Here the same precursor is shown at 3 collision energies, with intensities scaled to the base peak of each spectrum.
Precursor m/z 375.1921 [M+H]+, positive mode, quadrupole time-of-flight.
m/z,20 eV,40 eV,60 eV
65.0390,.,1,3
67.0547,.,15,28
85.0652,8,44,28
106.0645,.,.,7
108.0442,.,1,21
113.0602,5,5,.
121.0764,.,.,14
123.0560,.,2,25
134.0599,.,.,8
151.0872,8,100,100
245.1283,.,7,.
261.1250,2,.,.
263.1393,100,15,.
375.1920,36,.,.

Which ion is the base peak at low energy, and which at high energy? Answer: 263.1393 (C14H19N2O3+) and 151.0872 (C8H11N2O+), respectively.
1. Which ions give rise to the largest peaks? 263.1393 C14H19N2O3+, 151.0872 C8H11N2O+, 121.0764 C7H9N2+, 108.0442 C6H6NO+, 85.0652 C5H9O+, 67.0547 C5H7+
2. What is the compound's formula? C20H26N2O5
3. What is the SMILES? C1(C(=O)N2CCOc3c(NC(=O)C4CCOCC4)cccc32)CCOCC1
